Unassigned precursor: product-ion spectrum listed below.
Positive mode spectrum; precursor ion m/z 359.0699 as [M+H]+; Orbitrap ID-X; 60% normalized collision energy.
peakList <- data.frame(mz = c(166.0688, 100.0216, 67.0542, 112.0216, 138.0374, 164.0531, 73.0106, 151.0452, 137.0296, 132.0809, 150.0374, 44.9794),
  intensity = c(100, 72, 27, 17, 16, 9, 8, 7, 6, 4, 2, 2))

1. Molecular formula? C15H16F2N2O2S2
2. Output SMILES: Cc1csc(C2(NS(=O)(=O)c3c(F)cccc3F)CCCC2)n1
